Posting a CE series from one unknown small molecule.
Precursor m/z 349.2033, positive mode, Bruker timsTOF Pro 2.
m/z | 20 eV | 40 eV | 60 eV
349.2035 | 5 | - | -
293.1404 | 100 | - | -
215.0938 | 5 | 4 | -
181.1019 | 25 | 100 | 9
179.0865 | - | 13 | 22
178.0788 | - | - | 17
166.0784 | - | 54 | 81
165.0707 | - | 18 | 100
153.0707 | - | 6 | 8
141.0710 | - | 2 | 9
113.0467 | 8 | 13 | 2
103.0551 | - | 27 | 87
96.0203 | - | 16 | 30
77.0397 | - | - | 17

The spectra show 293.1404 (C17H17N4O+) as the strongest signal at low energy, with 165.0707 (C13H9+) taking its place at high energy.
1. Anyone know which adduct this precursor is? [M+H]+
2. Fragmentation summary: 293.1404 C17H17N4O+, 181.1019 C14H13+, 179.0865 C14H11+, 178.0788 C14H10+, 166.0784 C13H10+, 165.0707 C13H9+, 113.0467 C3H5N4O+, 103.0551 C8H7+
3. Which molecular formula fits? C21H24N4O
4. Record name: 1-tert-butyl-N-(2,2-diphenylethyl)-1H-1,2,4-triazole-3-carboxamide
5. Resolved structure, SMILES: CC(C)(C)n1cnc(C(=O)NCC(c2ccccc2)c2ccccc2)n1
